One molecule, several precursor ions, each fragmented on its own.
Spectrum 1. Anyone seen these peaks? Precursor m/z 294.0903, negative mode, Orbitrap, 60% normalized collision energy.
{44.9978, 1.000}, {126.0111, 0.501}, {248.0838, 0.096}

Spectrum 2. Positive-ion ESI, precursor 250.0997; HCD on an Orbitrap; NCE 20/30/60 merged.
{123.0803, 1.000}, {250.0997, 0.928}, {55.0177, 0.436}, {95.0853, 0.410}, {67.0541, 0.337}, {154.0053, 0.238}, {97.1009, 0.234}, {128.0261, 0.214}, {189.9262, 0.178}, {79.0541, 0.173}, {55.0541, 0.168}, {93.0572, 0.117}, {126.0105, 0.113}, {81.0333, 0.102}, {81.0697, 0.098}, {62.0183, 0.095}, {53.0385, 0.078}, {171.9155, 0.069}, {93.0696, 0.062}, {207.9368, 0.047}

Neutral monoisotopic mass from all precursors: 249.0921 from 294.0903 as [M+HCOO]-, 249.0924 from 250.0997 as [M+H]+.
- Formula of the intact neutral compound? C14H16ClNO
- Annotated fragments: from the [M+HCOO]- precursor, 248.0838 C14H15ClNO-, 126.0111 C6H5ClN-
- Proposed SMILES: O=C(Nc1cccc(Cl)c1)C1C2CCCCC21
